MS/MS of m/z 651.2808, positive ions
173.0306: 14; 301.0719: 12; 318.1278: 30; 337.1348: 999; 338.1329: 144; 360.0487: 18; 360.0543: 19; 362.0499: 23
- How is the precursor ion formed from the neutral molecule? [2M+Na]+
- State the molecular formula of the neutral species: C15H20F2N2O3
- Instrument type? Bruker timsTOF Pro 2
- Collision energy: 40 eV
- CCS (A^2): 245.3
